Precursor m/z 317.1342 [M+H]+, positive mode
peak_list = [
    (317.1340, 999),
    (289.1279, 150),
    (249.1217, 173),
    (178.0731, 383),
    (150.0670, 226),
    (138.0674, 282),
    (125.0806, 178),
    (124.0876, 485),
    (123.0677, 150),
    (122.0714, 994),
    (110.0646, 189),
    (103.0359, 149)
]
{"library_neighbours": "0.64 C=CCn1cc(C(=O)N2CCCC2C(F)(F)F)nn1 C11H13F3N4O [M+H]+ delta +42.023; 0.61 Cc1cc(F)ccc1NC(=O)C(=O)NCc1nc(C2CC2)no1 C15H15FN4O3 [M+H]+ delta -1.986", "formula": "C12H15F3N6O", "smiles": "CC1=C(C(=O)NC(C2CC2)C(F)(F)F)Cn2nnnc2N1C", "instrument": "Bruker timsTOF Pro 2", "collision_energy": "20/40/60 eV combined", "ccs": "172.3"}
